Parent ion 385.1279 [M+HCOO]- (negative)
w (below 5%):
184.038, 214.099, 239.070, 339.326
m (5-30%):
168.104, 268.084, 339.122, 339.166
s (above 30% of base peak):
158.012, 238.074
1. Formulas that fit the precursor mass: C13H22F6OS (+0.4 ppm), C11H19F3N6OS (+1.1 ppm), C15H21ClN4O3 (-1.5 ppm), C14H26Cl2N2O3 (-6.9 ppm), C14H26FO4PS (+6.9 ppm); 65 CHNOPSFCl formulas within 10 ppm
2. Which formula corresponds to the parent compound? C15H21ClN4O3
3. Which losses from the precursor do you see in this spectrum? CH2O2 (formic acid from the adduct) to 339.122
4. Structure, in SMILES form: C12(C(=O)NCC)CCOCC1CN(c1nc(OC)ncc1Cl)C2
5. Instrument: Bruker timsTOF Pro 2
6. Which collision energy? 40 eV
7. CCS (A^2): 187.3
